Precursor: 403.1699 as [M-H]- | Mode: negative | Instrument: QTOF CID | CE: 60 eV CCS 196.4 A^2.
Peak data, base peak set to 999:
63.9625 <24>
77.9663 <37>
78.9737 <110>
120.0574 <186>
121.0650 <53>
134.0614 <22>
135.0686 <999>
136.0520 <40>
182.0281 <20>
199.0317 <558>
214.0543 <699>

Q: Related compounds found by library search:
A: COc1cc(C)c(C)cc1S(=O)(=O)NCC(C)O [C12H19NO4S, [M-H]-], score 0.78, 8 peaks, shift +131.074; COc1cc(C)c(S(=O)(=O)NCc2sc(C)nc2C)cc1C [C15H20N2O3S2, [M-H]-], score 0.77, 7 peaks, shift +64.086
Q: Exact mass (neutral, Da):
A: 404.1770
Q: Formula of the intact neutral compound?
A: C21H28N2O4S
Q: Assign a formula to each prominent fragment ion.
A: 214.0543 C9H12NO3S-, 121.0650 C8H9O-, 120.0574 C8H8O-, 78.9737 HNO2S-, 77.9663 NO2S-
Q: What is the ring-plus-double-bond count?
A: 9
Q: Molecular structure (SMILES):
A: COc1cc(C)c(S(=O)(=O)NCc2ccccc2CN2CCC(O)C2)c(C)c1
